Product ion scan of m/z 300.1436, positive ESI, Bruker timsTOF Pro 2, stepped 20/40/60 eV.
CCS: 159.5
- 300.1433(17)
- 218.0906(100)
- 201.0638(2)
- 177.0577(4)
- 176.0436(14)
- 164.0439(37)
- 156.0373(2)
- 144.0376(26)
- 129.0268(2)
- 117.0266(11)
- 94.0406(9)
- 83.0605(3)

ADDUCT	[M+H]+
FORMULA	C13H16F3N5
PRECURSOR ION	C13H17F3N5+
FRAGMENTS	218.0906 C9H11F3N3+; 176.0436 C6H5F3N3+; 164.0439 C5H5F3N3+; 144.0376 C5H4F2N3+; 94.0406 C4H4N3+
SMILES	Cc1cnn(C(C)C(C)Nc2nccc(C(F)(F)F)n2)c1
